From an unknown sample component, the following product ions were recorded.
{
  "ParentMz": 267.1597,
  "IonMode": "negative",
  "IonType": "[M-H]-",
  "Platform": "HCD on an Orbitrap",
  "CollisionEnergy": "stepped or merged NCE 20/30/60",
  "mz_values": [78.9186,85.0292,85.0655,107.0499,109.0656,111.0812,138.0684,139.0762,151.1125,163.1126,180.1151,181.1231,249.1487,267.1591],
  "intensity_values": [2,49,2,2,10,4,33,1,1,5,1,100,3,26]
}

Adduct [M-H]- -> M = 267.1597 + 1.0073 = 268.1670 Da
Neutral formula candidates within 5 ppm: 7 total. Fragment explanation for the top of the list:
C10H25ClN4O2 +1.4 ppm, 20%
C15H24O4 -1.8 ppm, 99%
C9H25N4O3P +2.0 ppm, 93%
C8H21FN6O3 +4.0 ppm, 91%
C8H24N6O2S -4.4 ppm, 74%
In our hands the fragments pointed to C15H24O4: -1.8 ppm, RDBE 4.
Assign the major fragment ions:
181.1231 C11H17O2-, loss of C4H6O2
163.1126 C11H15O-, loss of C4H8O3
138.0684 C8H10O2-, loss of C7H13O2
109.0656 C7H9O-, loss of C8H14O3
85.0292 C4H5O2-, loss of C11H18O2
Assign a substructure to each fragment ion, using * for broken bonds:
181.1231 *C1(C(=O)C(C)C)CCC(C)C(=O)C1
138.0684 *C(=O)C1(*)CCC(C)C(=O)C1
109.0656 *C1(*)CCC(C)C(=O)C1
85.0292 *C(C)CC(=O)O
Verdict: Acoric acid, formula C15H24O4, SMILES CC(C)C(=O)C1(C(C)CC(=O)O)CCC(C)C(=O)C1.
